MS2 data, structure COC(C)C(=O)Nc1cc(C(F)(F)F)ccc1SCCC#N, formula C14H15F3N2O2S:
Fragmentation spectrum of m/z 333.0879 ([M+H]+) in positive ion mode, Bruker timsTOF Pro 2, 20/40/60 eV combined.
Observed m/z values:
125.006 (4)
133.026 (7)
156.993 (17)
161.045 (11)
176.999 (29) C7H4F3S+
194.026 (8)
204.009 (15) C8H5F3NS+
210.019 (8)
227.045 (23) C10H9F2N2S+
230.025 (100) C10H7F3NS+
232.022 (6)
247.052 (91) C10H10F3N2S+
249.050 (7)
273.067 (39) C12H12F3N2S+
301.063 (4) C13H12F3N2OS+
333.089 (19) C14H16F3N2O2S+
Collision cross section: 169.0
